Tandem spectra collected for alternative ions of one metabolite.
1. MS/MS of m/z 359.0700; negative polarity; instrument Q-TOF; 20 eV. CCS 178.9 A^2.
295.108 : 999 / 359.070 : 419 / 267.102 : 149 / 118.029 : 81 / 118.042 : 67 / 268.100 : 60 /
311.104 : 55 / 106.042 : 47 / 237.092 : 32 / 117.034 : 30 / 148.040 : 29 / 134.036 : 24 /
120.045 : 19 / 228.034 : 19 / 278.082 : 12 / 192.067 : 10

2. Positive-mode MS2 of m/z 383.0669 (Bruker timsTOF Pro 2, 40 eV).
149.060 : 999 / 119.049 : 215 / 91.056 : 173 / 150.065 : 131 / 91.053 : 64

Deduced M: 360.0773 from 359.0700 as [M-H]-; 360.0777 from 383.0669 as [M+Na]+.
- Formula: C17H16N2O5S
- Which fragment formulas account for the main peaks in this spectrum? from the [M+Na]+ precursor, 149.060 C9H9O2+, 119.049 C8H7O+
- Inferred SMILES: CC(NS(=O)(=O)Cc1noc2ccccc12)c1ccc2c(c1)OCO2
- Any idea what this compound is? N-[1-(1,3-dioxaindan-5-yl)ethyl]-1-(1,2-benzoxazol-3-yl)methanesulfonamide
